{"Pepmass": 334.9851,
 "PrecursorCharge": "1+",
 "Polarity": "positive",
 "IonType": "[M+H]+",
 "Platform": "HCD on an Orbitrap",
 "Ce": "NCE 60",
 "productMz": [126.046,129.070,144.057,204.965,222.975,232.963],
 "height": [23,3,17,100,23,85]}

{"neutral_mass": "333.9775", "precursor_ion": "C14H12BrN2OS+", "fragments": "204.965 C10H6Br+; 126.046 C10H6+", "formula": "C14H11BrN2OS", "rdbe": "10", "groups": "amide, thioether, benzene ring, aryl bromide", "smiles": "O=C(NC1=NCCS1)c1cccc2c(Br)cccc12"}
